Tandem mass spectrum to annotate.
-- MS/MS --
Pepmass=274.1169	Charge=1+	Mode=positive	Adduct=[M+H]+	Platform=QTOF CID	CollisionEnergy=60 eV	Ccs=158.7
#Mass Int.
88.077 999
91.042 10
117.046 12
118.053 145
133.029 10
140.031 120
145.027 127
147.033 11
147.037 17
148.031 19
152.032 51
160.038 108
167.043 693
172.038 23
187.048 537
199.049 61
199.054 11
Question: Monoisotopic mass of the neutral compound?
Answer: 273.1089
Question: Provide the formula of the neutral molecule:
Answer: C12H14F3N3O
Question: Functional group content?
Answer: alcohol, tertiary amine, benzene ring, imidazole, trifluoromethyl
Question: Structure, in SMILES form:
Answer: CN(CCO)Cc1nc2cc(C(F)(F)F)ccc2[nH]1
